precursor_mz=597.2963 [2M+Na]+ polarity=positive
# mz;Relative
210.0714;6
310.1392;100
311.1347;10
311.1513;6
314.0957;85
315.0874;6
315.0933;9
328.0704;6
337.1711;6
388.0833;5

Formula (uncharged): C17H21NO3
MS2 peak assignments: 310.1392 C17H21NNaO3+
MS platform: Bruker timsTOF Pro 2
Collision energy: 40 eV
Collision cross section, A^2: 245.7
